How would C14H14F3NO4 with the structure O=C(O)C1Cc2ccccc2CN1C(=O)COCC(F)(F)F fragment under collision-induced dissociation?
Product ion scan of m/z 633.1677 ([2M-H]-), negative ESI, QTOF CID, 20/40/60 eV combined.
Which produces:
| m/z | rel. int. |
|---|---|
| 79.000 | 3 |
| 176.073 | 3 |
| 184.076 | 3 |
| 190.067 | 9 |
| 212.072 | 6 |
| 214.068 | 3 |
| 252.084 | 6 |
| 316.081 | 100 |
